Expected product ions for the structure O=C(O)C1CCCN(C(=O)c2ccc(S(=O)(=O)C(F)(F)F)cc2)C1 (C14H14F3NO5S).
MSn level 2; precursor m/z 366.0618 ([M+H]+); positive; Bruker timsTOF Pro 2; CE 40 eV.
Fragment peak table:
Major, 30-100%: 104.0263, 236.9834 [C8H4F3O3S+]. Moderate, 5-30%: 187.0995 [C12H13NO+]. Minor, 0-5%: 167.9882, 320.0574 [C13H13F3NO3S+].
Collision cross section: 179.2
